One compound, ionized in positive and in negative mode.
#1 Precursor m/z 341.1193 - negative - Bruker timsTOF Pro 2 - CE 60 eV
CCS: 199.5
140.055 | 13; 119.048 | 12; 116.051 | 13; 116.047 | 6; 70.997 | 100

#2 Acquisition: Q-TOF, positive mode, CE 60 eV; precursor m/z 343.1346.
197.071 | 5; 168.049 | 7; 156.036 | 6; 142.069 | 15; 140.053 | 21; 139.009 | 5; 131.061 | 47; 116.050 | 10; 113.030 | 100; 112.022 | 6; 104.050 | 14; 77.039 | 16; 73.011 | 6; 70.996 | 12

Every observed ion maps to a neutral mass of 342.1266 from 341.1193 as [M-H]-; 342.1273 from 343.1346 as [M+H]+.
FORMULA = C16H18N6OS
FRAGMENTS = from the [M-H]- precursor, 140.055 C7H10NS-; 116.051 C8H6N-
SMILES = CCCc1nc(C)c(C(=O)NCc2ccc(-c3nnn[nH]3)cc2)s1
